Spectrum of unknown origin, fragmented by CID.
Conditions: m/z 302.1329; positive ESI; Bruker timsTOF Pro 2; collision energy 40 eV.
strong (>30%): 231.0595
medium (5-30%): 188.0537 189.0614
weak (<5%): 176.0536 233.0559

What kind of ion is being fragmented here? [M+H]+. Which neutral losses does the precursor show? C4H9N (pyrrolidine) to 231.0595. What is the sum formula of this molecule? C16H19N3OS. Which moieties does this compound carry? urea; benzene ring; pyrrolidine; thiazole. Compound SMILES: Cc1nc(-c2ccccc2)sc1CNC(=O)N1CCCC1.
